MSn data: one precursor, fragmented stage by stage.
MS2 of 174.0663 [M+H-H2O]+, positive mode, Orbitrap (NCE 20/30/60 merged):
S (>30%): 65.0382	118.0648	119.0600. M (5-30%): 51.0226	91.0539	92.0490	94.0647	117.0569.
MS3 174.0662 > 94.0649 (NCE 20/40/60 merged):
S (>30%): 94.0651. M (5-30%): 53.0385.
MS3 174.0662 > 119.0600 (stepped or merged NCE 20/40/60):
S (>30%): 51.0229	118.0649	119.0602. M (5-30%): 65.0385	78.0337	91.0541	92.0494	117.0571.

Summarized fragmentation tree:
C9H8N3O+ -(C2HNO)-> C7H7N2+
Q: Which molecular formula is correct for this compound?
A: C9H9N3O2
Q: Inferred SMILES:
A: Cn1ccc(-c2cc(C(=O)O)[nH]n2)c1
